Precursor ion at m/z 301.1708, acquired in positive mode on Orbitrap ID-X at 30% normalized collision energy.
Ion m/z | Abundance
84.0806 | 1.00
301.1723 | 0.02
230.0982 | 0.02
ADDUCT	[M+H]+
FORMULA	C18H21FN2O
CLASS	Organoheterocyclic compounds > Pyrroles > Substituted pyrroles
SMILES	Cc1cc(C(=O)CN2CCCC2)c(C)n1-c1ccc(F)cc1
